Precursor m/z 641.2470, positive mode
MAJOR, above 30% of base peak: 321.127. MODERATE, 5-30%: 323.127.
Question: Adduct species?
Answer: [2M+H]+
Question: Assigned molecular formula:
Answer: C16H20N2O3S
Question: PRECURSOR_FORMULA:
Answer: C32H41N4O6S2+
Question: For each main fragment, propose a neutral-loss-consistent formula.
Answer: 321.127 C16H21N2O3S+
Question: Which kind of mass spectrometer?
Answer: Bruker timsTOF Pro 2
Question: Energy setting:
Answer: 20 eV
Question: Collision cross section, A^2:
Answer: 240.6
